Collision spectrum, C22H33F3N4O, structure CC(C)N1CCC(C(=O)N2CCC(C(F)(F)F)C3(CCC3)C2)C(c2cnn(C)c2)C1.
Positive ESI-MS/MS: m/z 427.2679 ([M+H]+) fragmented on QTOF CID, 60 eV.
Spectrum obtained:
{"peaks": {"95.0607": 100, "107.0626": 15, "109.0764": 25, "115.0358": 16, "119.0614": 14, "121.0762": 24, "135.0418": 31, "135.0921": 39, "136.0895": 13, "147.0919": 29, "154.1029": 28, "164.0754": 13, "164.1186": 19, "174.1040": 23, "175.0868": 21, "192.1095": 81, "200.0886": 24, "234.1103": 22, "262.1416": 67, "368.1951": 13}}
CCS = 200.6
